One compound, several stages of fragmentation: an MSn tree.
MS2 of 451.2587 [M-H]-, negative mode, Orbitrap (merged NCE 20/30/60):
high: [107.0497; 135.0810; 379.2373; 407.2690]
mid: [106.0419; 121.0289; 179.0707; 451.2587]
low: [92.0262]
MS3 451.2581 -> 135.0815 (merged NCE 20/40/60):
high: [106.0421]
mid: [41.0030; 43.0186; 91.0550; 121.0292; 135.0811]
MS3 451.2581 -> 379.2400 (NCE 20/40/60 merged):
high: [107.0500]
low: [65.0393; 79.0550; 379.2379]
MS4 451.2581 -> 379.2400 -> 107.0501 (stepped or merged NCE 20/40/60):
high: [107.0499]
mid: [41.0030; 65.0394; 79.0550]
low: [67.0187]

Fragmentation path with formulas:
C27H35N2O4- -(C18H24N2O3)-> C9H11O-
C27H35N2O4- -(C3H4O2)-> C24H31N2O2- -(C17H24N2O)-> C7H7O-
Neutral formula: C27H36N2O4
What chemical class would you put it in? Phenylpiperidines
Proposed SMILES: CCOc1cc(CC(=O)NC(CC(C)C)c2ccccc2N2CCCCC2)ccc1C(=O)O
Identify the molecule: Repaglinide
Source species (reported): Salvia regla
